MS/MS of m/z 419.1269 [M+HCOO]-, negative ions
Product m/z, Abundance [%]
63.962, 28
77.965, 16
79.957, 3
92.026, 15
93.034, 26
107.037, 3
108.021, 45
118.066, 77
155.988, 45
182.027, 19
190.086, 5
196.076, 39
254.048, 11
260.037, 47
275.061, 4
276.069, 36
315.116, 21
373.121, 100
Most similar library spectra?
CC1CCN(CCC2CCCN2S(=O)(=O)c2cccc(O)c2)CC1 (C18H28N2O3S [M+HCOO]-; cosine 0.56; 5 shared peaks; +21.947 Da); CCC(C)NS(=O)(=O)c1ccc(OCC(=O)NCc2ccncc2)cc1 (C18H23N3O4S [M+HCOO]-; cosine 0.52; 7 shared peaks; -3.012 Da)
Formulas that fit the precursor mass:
C18H25F2O2PS (+1.6 ppm), C19H22N2O4S (-3.6 ppm), C15H18N8O2S (+3.6 ppm); 56 CHNOPSFCl formulas within 5 ppm
Formula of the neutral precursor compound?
C19H22N2O4S
Elucidated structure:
CC(NS(=O)(=O)c1ccc(OCC(=O)NC2CC2)cc1)c1ccccc1
Which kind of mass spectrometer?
Orbitrap ID-X, MSn scans merged into one pseudo-MS2
Which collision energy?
merged NCE 15/20/40/60
